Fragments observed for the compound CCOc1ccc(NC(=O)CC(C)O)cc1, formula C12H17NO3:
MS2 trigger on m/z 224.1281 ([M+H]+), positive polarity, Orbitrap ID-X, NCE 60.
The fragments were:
strong (>30%): 108.044
medium (5-30%): 136.076 81.033
weak (<5%): 110.060
